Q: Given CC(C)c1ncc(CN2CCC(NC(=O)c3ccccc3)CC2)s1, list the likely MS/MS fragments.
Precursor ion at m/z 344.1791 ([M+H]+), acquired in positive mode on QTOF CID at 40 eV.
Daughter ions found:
142.051 58
140.053 999 C7H10NS+
125.029 48 C6H7NS+
107.073 374 C7H9N+
106.065 177 C7H8N+
105.034 40 C7H5O+
99.027 35
98.006 27 C4H4NS+
97.011 33 C5H5S+
92.049 37 C6H6N+
82.065 158 C5H8N+
79.054 32 C6H7+
CCS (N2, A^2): 187.2
